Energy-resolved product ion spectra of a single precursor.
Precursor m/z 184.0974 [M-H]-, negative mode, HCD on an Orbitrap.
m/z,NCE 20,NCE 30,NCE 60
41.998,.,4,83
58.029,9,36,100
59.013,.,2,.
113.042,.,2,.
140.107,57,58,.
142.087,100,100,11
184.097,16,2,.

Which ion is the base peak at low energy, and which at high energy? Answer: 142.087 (C7H12NO2-) and 58.029 (C2H4NO-), respectively.
Question: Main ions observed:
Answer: 142.087 C7H12NO2-, 140.107 C8H14NO-, 58.029 C2H4NO-, 41.998 CNO-
Question: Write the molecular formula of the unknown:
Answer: C9H15NO3
Question: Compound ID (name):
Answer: 1-Acetyl-2-piperidineacetic Acid
Question: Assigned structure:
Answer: CC(=O)N1CCCCC1CC(=O)O
